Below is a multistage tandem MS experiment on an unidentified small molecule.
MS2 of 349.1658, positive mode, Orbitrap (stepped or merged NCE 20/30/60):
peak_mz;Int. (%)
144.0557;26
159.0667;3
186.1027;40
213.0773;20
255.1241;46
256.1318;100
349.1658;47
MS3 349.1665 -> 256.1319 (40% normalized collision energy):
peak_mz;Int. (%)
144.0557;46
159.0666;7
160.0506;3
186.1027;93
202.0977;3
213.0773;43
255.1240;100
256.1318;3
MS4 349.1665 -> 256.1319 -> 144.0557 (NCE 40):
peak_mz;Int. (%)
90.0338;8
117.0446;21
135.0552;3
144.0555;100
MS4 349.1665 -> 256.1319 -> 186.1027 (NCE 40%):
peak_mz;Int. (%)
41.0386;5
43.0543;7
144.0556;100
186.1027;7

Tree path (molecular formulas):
C20H21N4O2+ -(C6H5O)-> C14H16N4O+
Question: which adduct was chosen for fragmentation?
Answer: [M+H]+
Question: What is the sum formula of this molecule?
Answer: C20H20N4O2
Question: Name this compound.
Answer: 6-[5-(1-PHENOXYETHYL)-1,2,4-OXADIAZOL-3-YL]-1-PROPYL-1H-1,3-BENZODIAZOLE
Question: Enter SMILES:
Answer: CCCn1cnc2ccc(-c3noc(C(C)Oc4ccccc4)n3)cc21
